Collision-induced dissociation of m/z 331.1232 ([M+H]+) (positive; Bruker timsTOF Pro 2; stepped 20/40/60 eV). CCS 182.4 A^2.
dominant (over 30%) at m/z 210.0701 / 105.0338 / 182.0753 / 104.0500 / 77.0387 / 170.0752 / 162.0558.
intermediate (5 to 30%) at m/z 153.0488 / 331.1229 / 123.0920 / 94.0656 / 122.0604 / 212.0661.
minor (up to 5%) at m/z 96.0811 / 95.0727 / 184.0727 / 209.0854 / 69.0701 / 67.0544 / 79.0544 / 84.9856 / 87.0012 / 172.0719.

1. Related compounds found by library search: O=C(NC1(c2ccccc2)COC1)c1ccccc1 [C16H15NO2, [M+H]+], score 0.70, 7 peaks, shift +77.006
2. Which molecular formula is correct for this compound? C16H18N4O2S
3. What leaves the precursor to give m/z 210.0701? C7H7NO
4. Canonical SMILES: O=C(CSc1nnc(C2CCCC2)[nH]1)NC(=O)c1ccccc1
